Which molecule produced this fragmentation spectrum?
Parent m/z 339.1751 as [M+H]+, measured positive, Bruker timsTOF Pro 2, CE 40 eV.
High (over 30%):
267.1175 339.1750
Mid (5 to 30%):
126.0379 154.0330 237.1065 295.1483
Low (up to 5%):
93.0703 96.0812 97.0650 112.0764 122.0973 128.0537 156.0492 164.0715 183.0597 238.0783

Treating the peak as [M+H]+ leaves a neutral of 339.1751 - 1.0073 = 338.1678 Da.
There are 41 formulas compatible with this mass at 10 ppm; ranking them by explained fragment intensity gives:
C17H26N2O3S +4.2 ppm, 100%
C11H27N6O2PS +7.2 ppm, 99%
C10H23FN8O2S +8.7 ppm, 99%
The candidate C17H26N2O3S wins on explained fragment intensity; error +4.2 ppm, RDBE 6.
MS2 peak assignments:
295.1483 C15H23N2O2S+, loss of C2H4O
267.1175 C13H19N2O2S+, loss of C4H8O
237.1065 C12H17N2OS+, loss of C5H10O2
154.0330 C7H8NOS+, loss of C10H19NO2
128.0537 C6H10NS+, loss of C11H17NO3
126.0379 C6H8NS+, loss of C11H19NO3
112.0764 C6H10NO+, loss of C11H17NO2S
Annotation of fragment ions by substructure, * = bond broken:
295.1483 *C1CC(O)C12CCN(C(=O)c1cnc(CCC)s1)CC2
267.1175 *C(O)C1(*)CCN(C(=O)c2cnc(CCC)s2)CC1
237.1065 *C1(*)CCN(C(=O)c2cnc(CCC)s2)CC1
154.0330 *C(=O)c1cnc(CCC)s1
Correct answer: CCCc1ncc(C(=O)N2CCC3(CC2)C(O)CC3OCC)s1 with formula C17H26N2O3S
Why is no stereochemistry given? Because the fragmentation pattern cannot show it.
